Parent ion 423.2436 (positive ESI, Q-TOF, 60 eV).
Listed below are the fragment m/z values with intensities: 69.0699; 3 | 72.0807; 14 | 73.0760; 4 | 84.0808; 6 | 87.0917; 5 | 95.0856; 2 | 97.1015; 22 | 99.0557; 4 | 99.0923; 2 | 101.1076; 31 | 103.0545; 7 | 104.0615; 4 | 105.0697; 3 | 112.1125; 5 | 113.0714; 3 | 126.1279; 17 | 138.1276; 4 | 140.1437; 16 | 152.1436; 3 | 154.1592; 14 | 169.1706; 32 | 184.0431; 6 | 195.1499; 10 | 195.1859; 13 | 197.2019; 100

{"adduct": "[M+H]+", "formula": "C21H34N4O3S", "precursor_ion": "C21H35N4O3S+", "fragments": "197.2019 C12H25N2+, 169.1706 C10H21N2+, 126.1279 C8H16N+, 101.1076 C5H13N2+, 97.1015 C7H13+", "name": "4-(cyclohexylmethyl)-N-[1-(3-sulfamoylphenyl)ethyl]-1,4-diazepane-1-carboxamide", "smiles": "CC(NC(=O)N1CCCN(CC2CCCCC2)CC1)c1cccc(S(N)(=O)=O)c1"}
